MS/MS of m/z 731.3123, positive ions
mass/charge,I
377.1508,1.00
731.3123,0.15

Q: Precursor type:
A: [2M+Na]+
Q: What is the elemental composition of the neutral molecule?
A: C17H26N2O4S
Q: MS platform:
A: Bruker timsTOF Pro 2
Q: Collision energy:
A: 20 eV
Q: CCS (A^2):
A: 258.2
